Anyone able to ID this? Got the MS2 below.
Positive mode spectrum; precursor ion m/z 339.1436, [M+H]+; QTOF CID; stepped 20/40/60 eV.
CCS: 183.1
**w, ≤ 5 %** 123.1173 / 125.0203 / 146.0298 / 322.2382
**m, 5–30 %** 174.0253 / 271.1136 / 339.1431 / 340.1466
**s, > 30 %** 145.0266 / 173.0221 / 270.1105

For [M+H]+ the neutral molecule weighs 339.1436 - 1.0073 = 338.1363.
Candidates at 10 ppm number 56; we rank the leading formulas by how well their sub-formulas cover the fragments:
C13H18F4N4O2 -0.8 ppm, 96%
C16H17F3N4O +2.6 ppm, 96%
C12H24FN4O2PS +6.4 ppm, 96%
C11H23N4O6P +2.4 ppm, 95%
C14H14N10O +3.3 ppm, 95%
Tied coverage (C16H17F3N4O / C13H18F4N4O2). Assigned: C16H17F3N4O | +2.6 ppm | RDBE 9
Peak-by-peak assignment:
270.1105 C14H15F3NO+, loss of C2H3N3
173.0221 C8H4F3O+, loss of C8H14N4
145.0266 C7H4F3+, loss of C9H14N4O
Fragment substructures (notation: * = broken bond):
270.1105 *CC1CCN(C(=O)c2ccc(C(F)F)c(F)c2)CC1
173.0221 *C(=O)c1ccc(C(F)F)c(F)c1
145.0266 *c1ccc(C(F)F)c(F)c1
The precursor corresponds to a C16H17F3N4O species with structure O=C(c1ccc(C(F)F)c(F)c1)N1CCC(Cn2cncn2)CC1.
